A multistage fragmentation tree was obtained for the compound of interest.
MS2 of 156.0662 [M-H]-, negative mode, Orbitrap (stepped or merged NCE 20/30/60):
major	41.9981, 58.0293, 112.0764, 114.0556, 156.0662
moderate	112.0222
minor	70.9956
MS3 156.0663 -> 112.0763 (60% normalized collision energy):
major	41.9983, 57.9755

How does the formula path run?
C7H10NO3- -(CO2)-> C6H10NO-
Anyone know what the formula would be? C7H11NO3
Proposed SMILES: CC(=O)N1CCC(C(=O)O)C1
What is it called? 1-acetylpyrrolidine-3-carboxylic acid
